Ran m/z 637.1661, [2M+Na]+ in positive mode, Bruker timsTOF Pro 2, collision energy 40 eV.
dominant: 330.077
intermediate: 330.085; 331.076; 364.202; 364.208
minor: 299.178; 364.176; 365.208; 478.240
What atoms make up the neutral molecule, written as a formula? C15H17NO4S. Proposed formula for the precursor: C30H34N2NaO8S2+. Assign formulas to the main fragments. 330.077 C15H17NNaO4S+.
